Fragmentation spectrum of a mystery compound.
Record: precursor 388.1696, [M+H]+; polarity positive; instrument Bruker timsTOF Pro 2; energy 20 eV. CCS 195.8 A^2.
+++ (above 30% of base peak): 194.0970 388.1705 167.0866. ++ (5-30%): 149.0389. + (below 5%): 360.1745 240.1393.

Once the [M+H]+ adduct is accounted for, M = 388.1696 - 1.0073 = 387.1623 Da.
formula_candidates=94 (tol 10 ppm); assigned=C20H25N3O3S; error=+1.7 ppm; rdbe=10
Top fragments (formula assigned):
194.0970 C14H12N+, loss of C6H14N2O3S
167.0866 C13H11+, loss of C7H15N3O3S
Portions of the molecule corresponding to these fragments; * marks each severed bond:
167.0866 *Cc1ccc(-c2ccccc2)cc1
The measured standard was 4-(2-{[1,1'-biphenyl]-4-yl}acetyl)-N,N-dimethylpiperazine-1-sulfonamide (C20H25N3O3S), SMILES CN(C)S(=O)(=O)N1CCN(C(=O)Cc2ccc(-c3ccccc3)cc2)CC1.
